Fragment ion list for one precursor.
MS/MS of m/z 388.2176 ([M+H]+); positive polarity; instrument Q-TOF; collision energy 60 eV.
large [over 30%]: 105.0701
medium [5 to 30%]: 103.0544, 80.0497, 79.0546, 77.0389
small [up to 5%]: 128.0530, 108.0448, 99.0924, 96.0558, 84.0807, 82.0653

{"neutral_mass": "387.2093", "precursor_ion": "C20H30N5OS+", "fragments": "105.0701 C8H9+; 103.0544 C8H7+; 82.0653 C5H8N+; 80.0497 C5H6N+; 79.0546 C6H7+; 77.0389 C6H5+", "diagnostic_ions": "77.0389 = phenyl", "formula": "C20H29N5OS", "rdbe": "9", "groups": "tertiary amine; thioether; benzene ring; pyrrolidine; pyrazole", "smiles": "CSC1CN(CC(=O)N=c2cc[nH]n2Cc2cccc(C)c2)CC1N(C)C"}
